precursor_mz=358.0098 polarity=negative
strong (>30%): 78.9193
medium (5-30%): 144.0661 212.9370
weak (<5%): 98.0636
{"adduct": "[M-H]-", "formula": "C14H15BrFNO4", "fragments": "212.9370 C8H3BrFO-; 144.0661 C6H10NO3-; 78.9193 Br-", "smiles": "O=C(O)CC1CN(C(=O)Cc2ccc(F)c(Br)c2)CCO1", "instrument": "Bruker timsTOF Pro 2", "collision_energy": "60 eV", "ccs": "172.5"}
